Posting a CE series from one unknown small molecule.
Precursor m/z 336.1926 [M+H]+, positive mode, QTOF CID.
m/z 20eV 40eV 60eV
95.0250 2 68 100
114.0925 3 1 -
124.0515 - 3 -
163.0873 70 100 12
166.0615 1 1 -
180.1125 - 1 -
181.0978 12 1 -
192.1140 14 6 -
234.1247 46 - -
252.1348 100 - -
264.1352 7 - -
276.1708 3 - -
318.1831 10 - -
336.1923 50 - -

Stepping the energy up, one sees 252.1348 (C12H18N3O3+) lose its lead to 95.0250 (C4H3N2O+).
Assign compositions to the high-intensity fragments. 318.1831 C17H24N3O3+; 252.1348 C12H18N3O3+; 234.1247 C12H16N3O2+; 192.1140 C10H14N3O+; 163.0873 C9H11N2O+; 95.0250 C4H3N2O+. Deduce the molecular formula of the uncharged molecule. C17H25N3O4. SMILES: O=C(O)CCN(C(=O)c1ccn(C2CCCC2)n1)C1CCOCC1.
